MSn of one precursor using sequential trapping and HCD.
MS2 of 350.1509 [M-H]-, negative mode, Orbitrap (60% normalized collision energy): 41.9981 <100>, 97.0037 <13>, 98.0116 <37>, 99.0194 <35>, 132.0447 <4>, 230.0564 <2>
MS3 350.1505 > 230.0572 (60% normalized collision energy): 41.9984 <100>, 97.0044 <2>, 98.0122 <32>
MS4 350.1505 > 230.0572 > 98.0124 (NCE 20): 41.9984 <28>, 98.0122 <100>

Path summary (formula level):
C20H20N3O3- -(C9H12)-> C11H8N3O3- -(C8H6NO)-> C3H2N2O2-
formula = C20H21N3O3
smiles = c1cc(CC2NC(=O)NC2=O)ccc1NC(=O)C(C)(C)c1ccccc1
